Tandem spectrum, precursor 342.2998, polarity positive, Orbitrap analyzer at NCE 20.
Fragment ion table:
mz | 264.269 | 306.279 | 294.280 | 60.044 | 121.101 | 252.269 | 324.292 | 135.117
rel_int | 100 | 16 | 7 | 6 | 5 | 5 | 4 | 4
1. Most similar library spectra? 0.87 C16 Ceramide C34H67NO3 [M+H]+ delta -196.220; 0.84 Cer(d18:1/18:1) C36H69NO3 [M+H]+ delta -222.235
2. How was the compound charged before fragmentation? [M+H]+
3. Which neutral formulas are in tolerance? C20H39NO3 (-1.4 ppm)
4. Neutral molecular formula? C20H39NO3
5. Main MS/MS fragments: 306.279 C20H36NO+; 294.280 C19H36NO+; 264.269 C18H34N+; 121.101 C9H13+; 60.044 C2H6NO+
6. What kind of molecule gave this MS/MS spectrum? Lipids and lipid-like molecules > Sphingolipids > Ceramides
7. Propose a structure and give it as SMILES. CCCCCCCCCCCCCC=CC(O)C(CO)NC(C)=O
8. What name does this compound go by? N-acetylsphingosine
